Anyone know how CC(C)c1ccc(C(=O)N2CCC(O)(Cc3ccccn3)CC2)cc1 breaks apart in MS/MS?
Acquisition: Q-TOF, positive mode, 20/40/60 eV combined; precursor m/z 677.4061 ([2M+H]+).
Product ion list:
Intense | 321.1967 339.2075
Moderate | 146.0965 147.0813 158.0969 175.1241
CCS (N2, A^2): 277.9
